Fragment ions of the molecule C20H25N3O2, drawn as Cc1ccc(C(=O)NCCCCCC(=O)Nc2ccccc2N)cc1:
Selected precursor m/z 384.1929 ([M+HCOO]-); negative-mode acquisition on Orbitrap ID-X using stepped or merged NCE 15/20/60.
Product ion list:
big peaks (30-100%): 107.0610 [C6H7N2-], 320.1753 [C20H22N3O-], 338.1858 [C20H24N3O2-]
mid-size peaks (5-30%): 41.9981 [CNO-], 44.9978, 134.0607 [C8H8NO-], 135.0447
